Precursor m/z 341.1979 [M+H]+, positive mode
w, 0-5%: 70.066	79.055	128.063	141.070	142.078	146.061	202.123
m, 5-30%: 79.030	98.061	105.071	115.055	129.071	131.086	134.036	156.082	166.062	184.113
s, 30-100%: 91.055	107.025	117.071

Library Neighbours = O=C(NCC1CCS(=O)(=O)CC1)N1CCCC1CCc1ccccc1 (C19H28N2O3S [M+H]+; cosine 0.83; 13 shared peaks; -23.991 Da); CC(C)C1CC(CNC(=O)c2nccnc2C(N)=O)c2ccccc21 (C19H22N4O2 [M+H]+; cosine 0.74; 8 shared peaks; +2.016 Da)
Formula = C19H24N4O2
Fragments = 129.071 C10H9+; 117.071 C9H9+; 115.055 C9H7+; 107.025 C5H3N2O+; 91.055 C7H7+
Diagnostic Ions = 91.055 = benzyl/tropylium
Groups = methoxy; urea; benzene ring; pyrrolidine; pyrimidine
Smiles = COCc1cc(NC(=O)N2CCCC2CCc2ccccc2)ncn1
Instrument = Bruker timsTOF Pro 2
Collision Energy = 60 eV
Ccs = 182.8
